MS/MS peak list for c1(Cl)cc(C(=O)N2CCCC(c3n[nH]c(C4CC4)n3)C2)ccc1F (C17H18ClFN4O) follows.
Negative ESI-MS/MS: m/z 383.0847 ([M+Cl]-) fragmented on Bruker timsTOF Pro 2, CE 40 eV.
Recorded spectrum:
(347.108; 100),(162.103; 10),(311.132; 8),(217.110; 6),(204.054; 4),(345.097; 4),(172.007; 4),(255.081; 4),(148.088; 3),(171.997; 3),(160.088; 3),(281.139; 3),(162.952; 3),(202.054; 3),(283.117; 3),(202.065; 2)
CCS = 268.1
